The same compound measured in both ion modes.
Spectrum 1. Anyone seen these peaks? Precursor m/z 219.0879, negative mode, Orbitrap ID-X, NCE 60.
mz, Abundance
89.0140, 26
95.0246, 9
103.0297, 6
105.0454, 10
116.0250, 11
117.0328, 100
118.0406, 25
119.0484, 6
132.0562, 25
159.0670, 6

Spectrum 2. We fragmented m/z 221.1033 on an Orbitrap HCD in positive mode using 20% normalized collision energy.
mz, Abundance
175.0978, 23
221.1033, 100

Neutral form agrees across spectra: 220.0952 from 219.0879 as [M-H]-; 220.0960 from 221.1033 as [M+H]+.
- Top-ranked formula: C10H12N4O2
- Assign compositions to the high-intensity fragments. from the [M+H]+ precursor, 175.0978 C9H11N4+
- Canonical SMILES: c1cc(-c2cn(C)nc2C)nn1CC(=O)O
